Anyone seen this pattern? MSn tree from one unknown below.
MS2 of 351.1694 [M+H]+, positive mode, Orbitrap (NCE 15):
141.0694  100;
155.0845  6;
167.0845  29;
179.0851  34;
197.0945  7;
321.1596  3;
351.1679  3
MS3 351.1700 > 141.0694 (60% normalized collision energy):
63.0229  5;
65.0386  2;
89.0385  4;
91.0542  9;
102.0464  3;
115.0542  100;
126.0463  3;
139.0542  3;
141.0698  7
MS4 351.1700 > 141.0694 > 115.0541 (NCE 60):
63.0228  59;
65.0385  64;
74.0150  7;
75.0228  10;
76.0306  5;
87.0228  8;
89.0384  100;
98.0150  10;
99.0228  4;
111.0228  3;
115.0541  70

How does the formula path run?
C21H23N2O3+ -(C10H14N2O3)-> C11H9+ -(C2H2)-> C9H7+
Question: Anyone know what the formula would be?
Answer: C21H22N2O3
Question: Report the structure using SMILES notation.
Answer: CC(C)c1cc(C(=O)N2CC(OCc3cccc4ccccc34)C2)no1
